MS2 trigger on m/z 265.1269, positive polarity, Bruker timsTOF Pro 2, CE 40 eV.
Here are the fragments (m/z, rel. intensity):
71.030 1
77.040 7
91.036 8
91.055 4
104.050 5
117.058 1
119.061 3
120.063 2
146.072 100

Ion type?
[M+H]+
Formula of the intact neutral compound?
C13H14F2N4
Can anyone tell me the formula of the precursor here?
C13H15F2N4+
Identify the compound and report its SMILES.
FC1(F)CC1CNCc1nncn1-c1ccccc1
Compound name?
[(2,2-difluorocyclopropyl)methyl][(4-phenyl-4H-1,2,4-triazol-3-yl)methyl]amine
